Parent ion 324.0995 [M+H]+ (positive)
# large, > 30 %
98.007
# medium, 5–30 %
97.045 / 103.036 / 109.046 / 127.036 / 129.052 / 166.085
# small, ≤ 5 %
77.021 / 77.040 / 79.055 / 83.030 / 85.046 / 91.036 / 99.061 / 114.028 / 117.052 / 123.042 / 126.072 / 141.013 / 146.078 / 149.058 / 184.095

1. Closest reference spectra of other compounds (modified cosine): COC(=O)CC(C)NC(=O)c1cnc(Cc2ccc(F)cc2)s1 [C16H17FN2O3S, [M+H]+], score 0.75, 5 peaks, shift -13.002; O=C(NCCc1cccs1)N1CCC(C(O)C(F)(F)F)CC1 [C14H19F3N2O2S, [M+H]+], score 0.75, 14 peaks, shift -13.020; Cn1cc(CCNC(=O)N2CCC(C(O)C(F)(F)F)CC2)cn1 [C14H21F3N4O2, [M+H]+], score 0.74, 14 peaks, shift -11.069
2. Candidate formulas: C14H20ClF2NOS (0.0 ppm), C12H16F3N3O2S (+2.1 ppm), C11H21ClF3NO2S (-3.5 ppm), C14H17N3O4S (-5.4 ppm), C6H17Cl2F2N9 (-9.2 ppm); 65 CHNOPSFCl formulas within 10 ppm
3. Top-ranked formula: C12H16F3N3O2S
4. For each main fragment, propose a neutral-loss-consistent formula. 166.085 C7H11F3N+, 129.052 C4H8F3O+, 127.036 C4H6F3O+, 109.046 C4H7F2O+, 103.036 C5H5F2+
5. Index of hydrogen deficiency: 5
6. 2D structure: c1cnc(CNC(=O)N2CCCC(O)(C(F)(F)F)CC2)s1
7. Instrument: Bruker timsTOF Pro 2
8. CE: 60 eV
9. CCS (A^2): 167.0
